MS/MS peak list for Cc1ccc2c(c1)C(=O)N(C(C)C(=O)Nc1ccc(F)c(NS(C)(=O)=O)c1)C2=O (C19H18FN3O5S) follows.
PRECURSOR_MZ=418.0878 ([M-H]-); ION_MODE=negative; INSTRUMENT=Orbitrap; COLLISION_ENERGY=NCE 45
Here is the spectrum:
```text
160.040;100%
159.032;68%
151.031;68%
179.062;26%
340.110;22% C18H15FN3O3-
76.970;14% CHO2S-
188.071;8%
203.029;8% C7H8FN2O2S-
```
